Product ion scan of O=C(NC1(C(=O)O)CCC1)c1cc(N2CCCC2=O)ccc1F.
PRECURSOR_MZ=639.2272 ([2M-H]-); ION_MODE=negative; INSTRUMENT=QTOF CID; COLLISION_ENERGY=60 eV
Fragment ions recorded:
96.045  0.03 <C5H6NO->
158.061  0.09 <C10H8NO->
178.067  1.00 <C10H9FNO->
201.067  0.14 <C11H9N2O2->
202.087  0.03 <C12H12NO2->
227.082  0.19 <C13H11N2O2->
255.114  0.20 <C15H15N2O2->
291.078  0.05 <C14H12FN2O4->
319.110  0.46 <C16H16FN2O4->
